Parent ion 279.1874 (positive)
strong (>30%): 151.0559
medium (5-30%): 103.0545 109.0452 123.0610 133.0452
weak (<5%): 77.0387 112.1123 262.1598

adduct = [M+H]+
neutral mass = 278.1794
formula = C16H23FN2O
smiles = CCc1ccc(F)cc1C(=O)N1CCCCC1CCN
instrument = Bruker timsTOF Pro 2
collision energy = 40 eV
ccs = 168.2
